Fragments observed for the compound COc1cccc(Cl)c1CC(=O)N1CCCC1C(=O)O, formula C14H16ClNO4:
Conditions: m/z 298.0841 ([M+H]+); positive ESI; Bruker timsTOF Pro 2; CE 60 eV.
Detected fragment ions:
30-100%: 89.0392, 125.0158. 5-30%: 70.0661, 91.0544, 99.0001. 0-5%: 127.0316, 155.0257.
